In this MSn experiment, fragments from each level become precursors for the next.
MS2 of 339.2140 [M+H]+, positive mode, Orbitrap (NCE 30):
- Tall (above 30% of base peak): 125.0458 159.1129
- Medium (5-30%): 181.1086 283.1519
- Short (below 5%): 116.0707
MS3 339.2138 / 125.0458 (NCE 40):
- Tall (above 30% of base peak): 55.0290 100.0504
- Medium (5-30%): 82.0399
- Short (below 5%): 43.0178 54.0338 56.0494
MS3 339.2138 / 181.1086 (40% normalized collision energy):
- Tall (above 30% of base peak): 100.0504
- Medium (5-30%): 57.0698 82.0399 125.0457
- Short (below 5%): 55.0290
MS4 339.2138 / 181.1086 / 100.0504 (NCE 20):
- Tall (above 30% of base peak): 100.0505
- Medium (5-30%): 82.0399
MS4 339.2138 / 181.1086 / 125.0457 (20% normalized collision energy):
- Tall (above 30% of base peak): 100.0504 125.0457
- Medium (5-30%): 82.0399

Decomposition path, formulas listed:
C15H27N6O3+, minus C11H22N2O2 gives C4H5N4O+
C15H27N6O3+, minus C7H14N2O2 gives C8H13N4O+, minus C4H8 gives C4H5N4O+
formula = C15H26N6O3
smiles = COCC(=O)N1CCN(C(=O)NCc2ncnn2C(C)(C)C)CC1
